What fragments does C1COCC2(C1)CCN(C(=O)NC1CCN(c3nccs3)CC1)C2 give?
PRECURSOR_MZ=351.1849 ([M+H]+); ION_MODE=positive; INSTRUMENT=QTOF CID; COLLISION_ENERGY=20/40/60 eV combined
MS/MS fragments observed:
[351.1859, 515] [C17H27N4O2S+]
[210.0701, 999] [C9H12N3OS+]
[168.1024, 76] [C9H14NO2+]
[167.0644, 150] [C8H11N2S+]
[150.0921, 24] [C9H12NO+]
[142.1232, 318] [C8H16NO+]
[139.0329, 102] [C6H7N2S+]
[138.0919, 99] [C8H12NO+]
[114.0556, 58]
[113.0174, 283] [C4H5N2S+]
[107.0861, 21] [C8H11+]
[95.0861, 25] [C7H11+]
[91.0550, 21] [C7H7+]
[81.0707, 28] [C6H9+]
[79.0550, 35] [C6H7+]
